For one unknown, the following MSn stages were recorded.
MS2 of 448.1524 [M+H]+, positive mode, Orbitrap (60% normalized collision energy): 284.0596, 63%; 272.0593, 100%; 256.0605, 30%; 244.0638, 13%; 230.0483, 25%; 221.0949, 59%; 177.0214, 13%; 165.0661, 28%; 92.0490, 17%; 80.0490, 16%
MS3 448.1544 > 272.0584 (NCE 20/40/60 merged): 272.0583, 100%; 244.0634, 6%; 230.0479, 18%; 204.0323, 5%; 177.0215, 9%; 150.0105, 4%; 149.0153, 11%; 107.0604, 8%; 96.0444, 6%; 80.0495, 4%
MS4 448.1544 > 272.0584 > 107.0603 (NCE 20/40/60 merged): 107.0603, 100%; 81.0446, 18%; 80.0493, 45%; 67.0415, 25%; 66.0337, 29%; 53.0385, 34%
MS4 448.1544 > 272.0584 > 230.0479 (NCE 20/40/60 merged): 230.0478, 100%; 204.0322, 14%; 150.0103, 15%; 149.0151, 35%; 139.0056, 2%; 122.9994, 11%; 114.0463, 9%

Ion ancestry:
C24H23ClN5O2+ -(C10H12N2O)-> C14H11ClN3O+ -(C8H4ClNO)-> C6H7N2+
C24H23ClN5O2+ -(C10H12N2O)-> C14H11ClN3O+ -(C2H2O)-> C12H9ClN3+
1. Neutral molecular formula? C24H22ClN5O2
2. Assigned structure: CCc1ccc(NC(=O)N2CCc3nc4cc(-c5ccccc5Cl)[nH]n4c(=O)c3C2)cc1
